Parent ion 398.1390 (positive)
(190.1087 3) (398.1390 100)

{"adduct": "[M+H]+", "formula": "C18H19N7O2S", "groups": "sulfonamide, benzene ring, piperazine, imidazole, pyrimidine", "smiles": "c1ccc2c(c1)S(=O)(=O)N=C2N1CCN(c2ncnc3c2ncn3CC)CC1", "instrument": "Orbitrap ID-X", "collision_energy": "NCE 20"}
